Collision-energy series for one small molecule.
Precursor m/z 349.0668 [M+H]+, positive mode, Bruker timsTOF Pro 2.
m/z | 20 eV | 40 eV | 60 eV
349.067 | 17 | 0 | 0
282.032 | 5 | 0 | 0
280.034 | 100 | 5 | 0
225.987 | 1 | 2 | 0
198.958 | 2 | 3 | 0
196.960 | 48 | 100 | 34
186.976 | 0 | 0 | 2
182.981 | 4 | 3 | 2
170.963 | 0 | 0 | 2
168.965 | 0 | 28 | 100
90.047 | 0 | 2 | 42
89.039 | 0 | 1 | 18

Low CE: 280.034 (C13H15BrNO+) most intense. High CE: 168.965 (C7H6Br+) most intense.
Question: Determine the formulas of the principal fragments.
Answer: 280.034 C13H15BrNO+, 196.960 C8H6BrO+, 168.965 C7H6Br+, 90.047 C7H6+, 89.039 C7H5+
Question: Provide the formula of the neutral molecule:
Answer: C15H17BrN4O
Question: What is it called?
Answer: 1-(3-bromo-5-methylbenzoyl)-4-(1H-1,2,3-triazol-1-yl)piperidine
Question: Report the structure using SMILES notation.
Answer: Cc1cc(Br)cc(C(=O)N2CCC(n3ccnn3)CC2)c1
